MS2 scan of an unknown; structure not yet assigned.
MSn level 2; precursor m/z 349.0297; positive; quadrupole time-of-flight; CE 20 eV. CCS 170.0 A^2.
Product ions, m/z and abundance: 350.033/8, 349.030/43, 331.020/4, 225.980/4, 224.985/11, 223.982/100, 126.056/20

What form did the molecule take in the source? [M+H]+. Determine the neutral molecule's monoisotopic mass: 348.0222. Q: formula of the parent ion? C14H14BrN4O2+. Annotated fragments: 331.020 C14H12BrN4O+; 223.982 C8H7BrN3+; 126.056 C6H8NO2+. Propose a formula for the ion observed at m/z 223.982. C8H7BrN3+. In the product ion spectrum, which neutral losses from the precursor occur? H2O (water) to 331.020. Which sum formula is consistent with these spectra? C14H13BrN4O2. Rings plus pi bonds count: 10. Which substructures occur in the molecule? amide, lactam, pyridine, aryl bromide. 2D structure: O=C1CC(C(=O)Nc2ccc3cc(Br)cnc3n2)CCN1.
